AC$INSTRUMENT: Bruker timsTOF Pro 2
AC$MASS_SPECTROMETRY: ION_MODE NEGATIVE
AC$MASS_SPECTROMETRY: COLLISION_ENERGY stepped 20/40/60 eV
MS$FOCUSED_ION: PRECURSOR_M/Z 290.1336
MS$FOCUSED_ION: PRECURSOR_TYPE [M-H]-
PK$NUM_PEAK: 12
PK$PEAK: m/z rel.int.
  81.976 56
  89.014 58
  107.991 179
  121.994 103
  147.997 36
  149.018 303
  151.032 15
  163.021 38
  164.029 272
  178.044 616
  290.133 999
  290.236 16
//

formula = C15H21N3OS
smiles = Cc1nc(NCC2(O)CCCC2(C)C)c2ccsc2n1
